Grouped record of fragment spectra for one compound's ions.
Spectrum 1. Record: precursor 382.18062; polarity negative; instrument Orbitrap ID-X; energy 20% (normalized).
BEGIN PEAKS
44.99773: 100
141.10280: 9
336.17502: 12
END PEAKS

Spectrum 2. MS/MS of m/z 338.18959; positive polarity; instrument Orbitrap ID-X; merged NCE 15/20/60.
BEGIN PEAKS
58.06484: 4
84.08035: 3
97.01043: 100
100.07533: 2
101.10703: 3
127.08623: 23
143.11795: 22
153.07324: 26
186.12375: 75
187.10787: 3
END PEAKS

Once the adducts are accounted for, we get 337.1824 from 382.18062 as [M+HCOO]-; 337.1823 from 338.18959 as [M+H]+.
formula: C17H27N3O2S
fragments: from the [M+HCOO]- precursor, 336.17502 C17H26N3O2S-, 141.10280 C7H13N2O-
smiles: CC(=O)N1CCCN(C(=O)NC(CC(C)C)c2cccs2)CC1
